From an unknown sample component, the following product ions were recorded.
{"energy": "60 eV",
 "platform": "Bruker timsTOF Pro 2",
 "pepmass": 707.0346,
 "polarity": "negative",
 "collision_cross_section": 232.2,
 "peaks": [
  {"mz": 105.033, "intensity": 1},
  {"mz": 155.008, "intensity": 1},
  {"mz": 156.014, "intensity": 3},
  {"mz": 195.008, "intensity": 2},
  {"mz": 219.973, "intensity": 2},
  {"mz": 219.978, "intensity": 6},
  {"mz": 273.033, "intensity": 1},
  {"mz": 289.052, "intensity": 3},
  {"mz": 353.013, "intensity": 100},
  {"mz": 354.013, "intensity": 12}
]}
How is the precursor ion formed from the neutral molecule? [2M-H]-
Monoisotopic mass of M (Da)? 354.0205
What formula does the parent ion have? C22H19N12O8S4-
Predicted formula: C11H10N6O4S2
What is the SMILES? S(=O)(=O)(Nc1nc2ncccn2n1)c1cccc(S(N)(=O)=O)c1
Exam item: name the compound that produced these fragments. N1-{[1,2,4]triazolo[1,5-a]pyrimidin-2-yl}benzene-1,3-disulfonamide
